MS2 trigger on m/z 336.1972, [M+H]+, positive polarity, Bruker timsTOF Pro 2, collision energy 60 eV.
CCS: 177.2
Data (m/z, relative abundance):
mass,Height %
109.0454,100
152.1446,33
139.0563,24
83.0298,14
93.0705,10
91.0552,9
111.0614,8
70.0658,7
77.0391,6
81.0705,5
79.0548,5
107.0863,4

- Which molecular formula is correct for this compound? C19H26FNO3
- Top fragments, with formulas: 152.1446 C10H18N+; 139.0563 C8H8FO+; 111.0614 C7H8F+; 109.0454 C7H6F+; 83.0298 C5H4F+; 81.0705 C6H9+; 77.0391 C6H5+; 70.0658 C4H8N+
- Total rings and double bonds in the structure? 7
- Give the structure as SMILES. COc1ccc(F)cc1CC(=O)N1CCCC1C1CCCCC1O
